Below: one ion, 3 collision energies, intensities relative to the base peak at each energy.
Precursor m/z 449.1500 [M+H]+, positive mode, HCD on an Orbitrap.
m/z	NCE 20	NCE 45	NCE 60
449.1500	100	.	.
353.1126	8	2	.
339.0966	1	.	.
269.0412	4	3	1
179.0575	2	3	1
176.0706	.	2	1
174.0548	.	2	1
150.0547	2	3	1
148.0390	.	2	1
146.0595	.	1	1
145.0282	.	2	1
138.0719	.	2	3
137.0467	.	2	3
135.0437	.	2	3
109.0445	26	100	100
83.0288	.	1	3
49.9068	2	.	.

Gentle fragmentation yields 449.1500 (C25H22FN2O5+) as the main ion, while stronger fragmentation makes 109.0445 (C7H6F+) the main ion.
FRAGMENTS	109.0445 C7H6F+
FORMULA	C25H21FN2O5
SMILES	O=C(COc1cccc2c1CCN(Cc1ccc(F)cc1)C2=O)Nc1ccc2c(c1)OCO2
